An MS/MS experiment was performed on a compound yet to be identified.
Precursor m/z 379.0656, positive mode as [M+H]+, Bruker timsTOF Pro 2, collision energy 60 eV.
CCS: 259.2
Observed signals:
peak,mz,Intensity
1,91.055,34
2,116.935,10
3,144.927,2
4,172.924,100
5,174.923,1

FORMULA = C17H19BrN2O3
SMILES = CCC(CNC(=O)CNC(=O)c1ccc(Br)o1)c1ccccc1
NAME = 2-[(5-bromofuran-2-yl)formamido]-N-(2-phenylbutyl)acetamide
